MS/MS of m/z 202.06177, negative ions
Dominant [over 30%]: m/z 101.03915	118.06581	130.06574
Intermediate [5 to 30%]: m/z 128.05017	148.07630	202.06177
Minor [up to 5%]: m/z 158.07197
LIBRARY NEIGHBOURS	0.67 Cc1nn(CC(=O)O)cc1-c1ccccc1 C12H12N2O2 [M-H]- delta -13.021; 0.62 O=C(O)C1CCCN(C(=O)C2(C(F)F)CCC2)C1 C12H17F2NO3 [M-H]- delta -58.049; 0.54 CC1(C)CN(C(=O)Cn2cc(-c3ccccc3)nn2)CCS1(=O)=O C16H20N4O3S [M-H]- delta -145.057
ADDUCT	[M-H]-
CANDIDATE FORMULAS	C7H13ClF3N (+0.9 ppm), C5H10ClN7 (+2.1 ppm), C10H9N3O2 (-2.1 ppm), C5H9F4N3O (+4.3 ppm)
FORMULA	C10H9N3O2
SMILES	c1cccc(-c2cn(CC(=O)O)nn2)c1
INSTRUMENT	Orbitrap ID-X
COLLISION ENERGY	NCE 15/20/60 merged
